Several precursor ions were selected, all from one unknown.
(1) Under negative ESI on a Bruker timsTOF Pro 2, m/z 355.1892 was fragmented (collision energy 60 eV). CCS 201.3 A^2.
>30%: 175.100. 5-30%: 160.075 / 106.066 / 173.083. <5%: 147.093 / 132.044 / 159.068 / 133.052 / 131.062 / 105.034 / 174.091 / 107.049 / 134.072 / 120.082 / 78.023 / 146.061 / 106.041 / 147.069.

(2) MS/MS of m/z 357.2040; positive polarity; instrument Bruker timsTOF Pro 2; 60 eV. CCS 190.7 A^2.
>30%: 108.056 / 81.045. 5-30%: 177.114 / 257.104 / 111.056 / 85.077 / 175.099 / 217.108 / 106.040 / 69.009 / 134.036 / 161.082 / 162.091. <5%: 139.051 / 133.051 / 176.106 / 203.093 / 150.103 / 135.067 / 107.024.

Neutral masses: 356.1965 from 355.1892 as [M-H]-; 356.1967 from 357.2040 as [M+H]+.
1. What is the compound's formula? C18H24N6O2
2. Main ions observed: from the [M+H]+ precursor, 177.114 C9H13N4+; 111.056 C5H7N2O+; 108.056 C5H6N3+; 85.077 C4H9N2+; 81.045 C4H5N2+
3. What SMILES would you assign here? CCCc1noc(CCCC(=O)Nc2ccc3nnc(C(C)C)n3c2)n1
